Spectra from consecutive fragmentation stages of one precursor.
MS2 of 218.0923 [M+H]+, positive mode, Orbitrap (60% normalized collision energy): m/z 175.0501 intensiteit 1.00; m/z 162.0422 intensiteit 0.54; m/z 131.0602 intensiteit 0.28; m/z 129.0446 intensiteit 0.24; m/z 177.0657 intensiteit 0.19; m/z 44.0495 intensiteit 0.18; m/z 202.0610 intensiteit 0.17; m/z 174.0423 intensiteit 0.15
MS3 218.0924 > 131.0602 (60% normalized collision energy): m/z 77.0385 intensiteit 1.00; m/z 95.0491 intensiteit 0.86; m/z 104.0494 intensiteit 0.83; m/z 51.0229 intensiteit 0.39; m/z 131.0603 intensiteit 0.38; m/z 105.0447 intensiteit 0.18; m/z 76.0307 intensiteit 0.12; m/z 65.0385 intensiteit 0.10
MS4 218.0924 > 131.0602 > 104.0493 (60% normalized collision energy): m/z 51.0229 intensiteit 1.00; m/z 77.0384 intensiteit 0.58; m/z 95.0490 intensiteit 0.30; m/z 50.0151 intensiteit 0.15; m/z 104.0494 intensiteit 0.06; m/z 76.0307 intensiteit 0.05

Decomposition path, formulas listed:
C11H12N3O2+ -(C3H5NO2)-> C8H7N2+ -(CHN)-> C7H6N+
Formula:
C11H11N3O2
Structure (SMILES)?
CN(C)c1ncnc2cc(C(=O)O)ccc12
